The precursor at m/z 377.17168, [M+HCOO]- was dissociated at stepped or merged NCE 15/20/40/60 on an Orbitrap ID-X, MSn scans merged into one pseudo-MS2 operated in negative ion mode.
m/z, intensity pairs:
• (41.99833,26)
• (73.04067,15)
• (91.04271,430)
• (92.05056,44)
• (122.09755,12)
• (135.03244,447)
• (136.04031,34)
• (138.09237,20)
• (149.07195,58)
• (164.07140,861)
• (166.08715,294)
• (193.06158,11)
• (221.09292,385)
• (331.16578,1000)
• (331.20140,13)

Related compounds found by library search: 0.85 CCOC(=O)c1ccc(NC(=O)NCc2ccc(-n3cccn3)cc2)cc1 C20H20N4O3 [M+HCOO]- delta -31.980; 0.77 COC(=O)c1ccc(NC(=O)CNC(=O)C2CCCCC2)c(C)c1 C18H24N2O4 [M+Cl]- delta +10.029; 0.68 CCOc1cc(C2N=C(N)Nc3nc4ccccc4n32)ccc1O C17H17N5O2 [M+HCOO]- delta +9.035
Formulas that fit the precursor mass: C18H24N2O4 (-0.4 ppm), C18H30ClFS (-1.8 ppm), C13H25ClN6O2 (+2.2 ppm); 20 CHNOPSFCl formulas within 5 ppm
What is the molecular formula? C18H24N2O4
Peak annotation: 331.16578 C18H23N2O4-, 164.07140 C9H10NO2-, 135.03244 C7H5NO2-
Molecular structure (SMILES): CCOC(=O)c1cccc(NC(=O)CNC(=O)C2CCCCC2)c1
